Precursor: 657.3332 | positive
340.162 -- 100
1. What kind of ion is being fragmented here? [2M+Na]+
2. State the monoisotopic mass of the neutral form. 317.1715
3. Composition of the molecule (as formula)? C15H22F3N3O
4. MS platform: Bruker timsTOF Pro 2
5. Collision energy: 20 eV
6. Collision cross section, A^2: 238.7
